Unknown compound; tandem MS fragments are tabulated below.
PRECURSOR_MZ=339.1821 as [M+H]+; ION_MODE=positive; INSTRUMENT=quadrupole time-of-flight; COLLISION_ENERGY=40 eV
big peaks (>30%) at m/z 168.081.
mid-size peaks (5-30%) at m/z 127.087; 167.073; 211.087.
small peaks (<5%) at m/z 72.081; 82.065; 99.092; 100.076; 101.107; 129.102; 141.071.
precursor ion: C19H23N4O2+
formula: C19H22N4O2
groups: lactam; urea; benzene ring; pyridine; piperazine
name: 4-ethyl-3-oxo-N-{[3-(pyridin-3-yl)phenyl]methyl}piperazine-1-carboxamide
smiles: CCN1CCN(C(=O)NCc2cccc(-c3cccnc3)c2)CC1=O
